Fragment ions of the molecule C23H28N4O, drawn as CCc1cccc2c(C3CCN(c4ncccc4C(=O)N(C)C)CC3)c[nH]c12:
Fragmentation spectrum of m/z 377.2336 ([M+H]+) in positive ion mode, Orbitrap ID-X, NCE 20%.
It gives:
• 332.1761	100 = C21H22N3O+
• 377.2337	70 = C23H29N4O+
• 184.1123	42 = C13H14N+
• 210.1280	39 = C15H16N+
• 187.0867	29 = C11H11N2O+
• 161.0711	16 = C9H9N2O+
• 135.0553	7 = C7H7N2O+
• 149.0712	4 = C8H9N2O+
• 199.0869	3 = C12H11N2O+
• 232.1451	2 = C13H18N3O+
• 208.1120	2 = C15H14N+
